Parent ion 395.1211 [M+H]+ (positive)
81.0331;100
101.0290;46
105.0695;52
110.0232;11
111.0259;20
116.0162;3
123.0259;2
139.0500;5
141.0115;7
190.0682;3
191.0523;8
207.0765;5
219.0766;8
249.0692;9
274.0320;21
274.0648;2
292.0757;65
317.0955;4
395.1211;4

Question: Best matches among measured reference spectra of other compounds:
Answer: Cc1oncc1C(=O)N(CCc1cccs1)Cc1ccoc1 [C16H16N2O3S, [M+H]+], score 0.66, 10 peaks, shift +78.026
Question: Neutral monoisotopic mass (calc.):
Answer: 394.1133
Question: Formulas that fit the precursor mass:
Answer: C17H22N4O3S2 (+1.2 ppm), C14H23FN4O4S2 (-1.7 ppm), C14H20F6N2O2S (-2.9 ppm), C16H18N4O8 (+3.5 ppm); 95 CHNOPSFCl formulas within 5 ppm
Question: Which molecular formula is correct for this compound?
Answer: C17H22N4O3S2
Question: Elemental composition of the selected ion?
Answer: C17H23N4O3S2+
Question: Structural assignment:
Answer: Cn1cc(C(=O)NCCc2ccccc2)c(S(=O)(=O)N2CCSCC2)n1
Question: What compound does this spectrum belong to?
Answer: 1-METHYL-N-(2-PHENYLETHYL)-3-(THIOMORPHOLINE-4-SULFONYL)-1H-PYRAZOLE-4-CARBOXAMIDE
Question: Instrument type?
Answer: Orbitrap ID-X
Question: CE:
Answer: 30% (normalized)
